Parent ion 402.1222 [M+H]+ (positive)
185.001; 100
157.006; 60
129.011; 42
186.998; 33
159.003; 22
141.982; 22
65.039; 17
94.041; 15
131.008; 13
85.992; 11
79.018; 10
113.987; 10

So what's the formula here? C20H20ClN3O4
Q: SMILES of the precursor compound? CCOc1c(Cl)cc(C(=O)NC(C)c2noc(-c3ccccc3)n2)cc1OC
MS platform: Bruker timsTOF Pro 2
Collision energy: 60 eV
Collision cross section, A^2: 199.6
